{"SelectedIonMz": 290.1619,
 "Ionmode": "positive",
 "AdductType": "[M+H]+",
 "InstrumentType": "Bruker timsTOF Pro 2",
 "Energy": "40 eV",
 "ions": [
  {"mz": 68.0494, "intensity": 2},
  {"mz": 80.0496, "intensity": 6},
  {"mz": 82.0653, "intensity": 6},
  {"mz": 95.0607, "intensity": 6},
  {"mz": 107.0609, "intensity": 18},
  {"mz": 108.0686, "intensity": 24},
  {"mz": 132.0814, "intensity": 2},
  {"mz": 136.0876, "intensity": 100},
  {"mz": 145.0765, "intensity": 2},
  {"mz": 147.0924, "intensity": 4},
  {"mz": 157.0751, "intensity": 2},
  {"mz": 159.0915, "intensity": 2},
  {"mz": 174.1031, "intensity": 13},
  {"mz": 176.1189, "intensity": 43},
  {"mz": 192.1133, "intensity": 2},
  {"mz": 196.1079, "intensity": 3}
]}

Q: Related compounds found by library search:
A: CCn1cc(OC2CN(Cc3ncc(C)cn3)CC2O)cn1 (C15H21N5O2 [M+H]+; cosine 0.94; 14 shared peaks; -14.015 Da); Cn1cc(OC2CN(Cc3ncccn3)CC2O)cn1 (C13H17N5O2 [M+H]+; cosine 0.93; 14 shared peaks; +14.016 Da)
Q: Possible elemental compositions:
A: C11H20FN5O3 (-1.4 ppm), C14H19N5O2 (+2.6 ppm), C8H21F2N5O4 (-5.3 ppm), C11H23N5O2S (-9.1 ppm); 13 CHNOPSFCl formulas within 10 ppm
Q: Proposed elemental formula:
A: C14H19N5O2
Q: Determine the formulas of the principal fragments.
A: 176.1189 C10H14N3+, 136.0876 C7H10N3+, 108.0686 C6H8N2+
Q: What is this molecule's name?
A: (3R,4R)-4-[(1-methyl-1H-pyrazol-4-yl)oxy]-1-[(5-methylpyrimidin-2-yl)methyl]pyrrolidin-3-ol
Q: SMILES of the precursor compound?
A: Cc1cnc(CN2CC(O)C(Oc3cnn(C)c3)C2)nc1
